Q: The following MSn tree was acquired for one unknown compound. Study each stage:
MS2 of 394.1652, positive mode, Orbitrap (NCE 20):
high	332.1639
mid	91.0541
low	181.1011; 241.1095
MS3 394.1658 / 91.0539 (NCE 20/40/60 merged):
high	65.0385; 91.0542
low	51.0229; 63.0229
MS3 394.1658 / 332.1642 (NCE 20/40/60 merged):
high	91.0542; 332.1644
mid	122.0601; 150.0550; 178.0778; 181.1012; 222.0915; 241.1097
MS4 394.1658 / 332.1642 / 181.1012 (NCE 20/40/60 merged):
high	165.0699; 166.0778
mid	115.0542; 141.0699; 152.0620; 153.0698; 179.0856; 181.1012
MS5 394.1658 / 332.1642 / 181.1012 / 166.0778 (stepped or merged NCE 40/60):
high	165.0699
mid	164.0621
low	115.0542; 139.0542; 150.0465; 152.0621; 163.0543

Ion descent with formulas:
C23H24NO5+, minus C16H17NO5 gives C7H7+
C23H24NO5+, minus CH2O3 gives C22H22NO2+
{"adduct": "[M+H]+", "formula": "C23H23NO5", "name": "2-amino-3-[3,4-bis(phenylmethoxy)phenyl]-3-hydroxypropanoic acid", "smiles": "NC(C(=O)O)C(O)c1ccc(OCc2ccccc2)c(OCc2ccccc2)c1"}
